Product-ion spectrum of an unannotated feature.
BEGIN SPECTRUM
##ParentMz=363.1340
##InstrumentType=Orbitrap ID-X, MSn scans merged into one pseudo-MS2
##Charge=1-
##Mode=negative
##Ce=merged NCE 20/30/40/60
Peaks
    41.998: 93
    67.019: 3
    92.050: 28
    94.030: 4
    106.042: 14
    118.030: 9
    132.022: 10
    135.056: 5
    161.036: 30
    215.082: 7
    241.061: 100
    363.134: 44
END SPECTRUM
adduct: [M-H]-
neutral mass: 364.1423
precursor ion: C21H19N2O4-
fragments: 241.061 C13H9N2O3-; 161.036 C8H5N2O2-; 106.042 C7H6O-; 92.050 C6H6N-; 41.998 CNO-
diagnostic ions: 41.998 = cyanate
formula: C21H20N2O4
rdbe: 13
groups: amide; methoxy; benzene ring; furan
smiles: COc1ccc(CC(=O)Nc2cccc(C(=O)NCc3ccco3)c2)cc1
